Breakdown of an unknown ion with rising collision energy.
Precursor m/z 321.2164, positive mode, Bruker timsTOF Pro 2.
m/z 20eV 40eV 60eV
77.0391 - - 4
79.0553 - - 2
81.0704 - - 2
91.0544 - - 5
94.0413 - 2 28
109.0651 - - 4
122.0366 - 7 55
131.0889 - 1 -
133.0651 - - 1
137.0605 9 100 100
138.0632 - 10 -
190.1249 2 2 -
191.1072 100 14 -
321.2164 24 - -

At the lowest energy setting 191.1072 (C12H15O2+) is the base peak; at the highest, 137.0605 (C8H9O2+) is.
Q: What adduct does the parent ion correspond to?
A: [M+H]+
Q: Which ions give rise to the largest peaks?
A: 191.1072 C12H15O2+; 137.0605 C8H9O2+; 122.0366 C7H6O2+; 94.0413 C6H6O+
Q: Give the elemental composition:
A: C18H28N2O3
Q: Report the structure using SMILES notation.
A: COc1ccc(CNCC2CN(C)CCO2)cc1OCC1CC1
Q: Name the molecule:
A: {[3-(cyclopropylmethoxy)-4-methoxyphenyl]methyl}[(4-methylmorpholin-2-yl)methyl]amine
